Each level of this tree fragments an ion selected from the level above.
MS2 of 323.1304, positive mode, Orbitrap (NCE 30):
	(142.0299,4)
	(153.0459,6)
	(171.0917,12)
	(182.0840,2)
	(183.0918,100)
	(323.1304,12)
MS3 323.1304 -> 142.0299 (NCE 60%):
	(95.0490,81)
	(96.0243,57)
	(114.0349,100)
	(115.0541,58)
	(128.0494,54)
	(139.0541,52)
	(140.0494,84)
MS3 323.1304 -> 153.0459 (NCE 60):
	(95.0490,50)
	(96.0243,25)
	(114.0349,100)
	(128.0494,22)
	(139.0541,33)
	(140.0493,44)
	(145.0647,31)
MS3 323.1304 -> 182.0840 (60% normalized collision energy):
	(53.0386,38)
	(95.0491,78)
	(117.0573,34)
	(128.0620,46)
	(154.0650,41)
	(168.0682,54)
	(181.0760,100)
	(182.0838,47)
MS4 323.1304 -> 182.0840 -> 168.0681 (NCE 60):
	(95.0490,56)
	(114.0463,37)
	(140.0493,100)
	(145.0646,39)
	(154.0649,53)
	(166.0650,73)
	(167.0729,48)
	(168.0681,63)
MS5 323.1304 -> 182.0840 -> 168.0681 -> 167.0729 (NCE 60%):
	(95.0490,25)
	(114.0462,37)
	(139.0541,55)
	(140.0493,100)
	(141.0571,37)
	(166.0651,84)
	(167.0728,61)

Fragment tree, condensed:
C18H16FN4O+ -(C11H10N2)-> C7H6FN2O+
C18H16FN4O+ -(C6H6FN2O)-> C12H10N2+ -(CH2)-> C11H8N2+
Identify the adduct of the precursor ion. [M+H]+
What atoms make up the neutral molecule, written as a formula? C18H15FN4O
Canonical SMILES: O=C(c1ccc(F)cn1)N1CCc2c(cnn2-c2ccccc2)C1
